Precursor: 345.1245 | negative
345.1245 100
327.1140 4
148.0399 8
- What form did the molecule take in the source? [M-H]-
- Neutral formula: C21H18N2O3
- MS2 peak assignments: 327.1140 C21H15N2O2-, 148.0399 C8H6NO2-
- What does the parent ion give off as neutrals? H2O (water) to 327.1140
- Candidate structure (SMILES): Cc1cccc(O)c1NC(=O)c1cncc(-c2ccc3c(c2)CCO3)c1
- Instrument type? Orbitrap ID-X
- CE: NCE 20
